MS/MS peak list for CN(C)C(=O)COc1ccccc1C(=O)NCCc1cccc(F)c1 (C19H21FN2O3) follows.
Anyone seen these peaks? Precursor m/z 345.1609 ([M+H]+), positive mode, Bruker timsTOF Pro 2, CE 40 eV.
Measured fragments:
strong (>30%): 86.0600 123.0609 135.0443 178.0868
medium (5-30%): 103.0542 121.0288 150.0921 152.0870 206.0815
weak (<5%): 77.0387 205.0968 272.1080
